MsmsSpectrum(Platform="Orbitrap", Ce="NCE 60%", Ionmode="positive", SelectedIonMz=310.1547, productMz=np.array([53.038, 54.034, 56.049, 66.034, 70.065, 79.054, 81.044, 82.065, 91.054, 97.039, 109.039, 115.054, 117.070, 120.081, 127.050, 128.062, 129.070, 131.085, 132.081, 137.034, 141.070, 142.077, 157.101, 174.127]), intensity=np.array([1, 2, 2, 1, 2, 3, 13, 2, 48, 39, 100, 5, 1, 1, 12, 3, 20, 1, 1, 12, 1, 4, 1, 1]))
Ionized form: [M+H]+. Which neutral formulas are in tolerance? C8H17F2N9O2 (+0.3 ppm), C18H19N3O2 (-1.0 ppm), C13H20ClN7 (+1.8 ppm), C11H16FN9O (+4.0 ppm), C15H20FN3O3 (-4.7 ppm); 14 CHNOPSFCl formulas within 5 ppm. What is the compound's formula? C18H19N3O2. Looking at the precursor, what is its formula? C18H20N3O2+. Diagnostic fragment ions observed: 91.054 = benzyl/tropylium. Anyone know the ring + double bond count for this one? 11. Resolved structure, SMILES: O=C(Cn1ncccc1=O)N1CC2(CC(c3ccccc3)C2)C1.
